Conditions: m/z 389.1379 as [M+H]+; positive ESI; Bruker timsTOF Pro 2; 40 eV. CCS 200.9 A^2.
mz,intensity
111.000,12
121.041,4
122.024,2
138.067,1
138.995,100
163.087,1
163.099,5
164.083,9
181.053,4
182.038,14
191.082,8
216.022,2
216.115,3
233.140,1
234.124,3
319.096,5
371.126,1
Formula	C19H21ClN4O3
Smiles	CC(C)C(=O)Nc1cc(C(=O)NCCNC(=O)c2ccc(Cl)cc2)ccn1
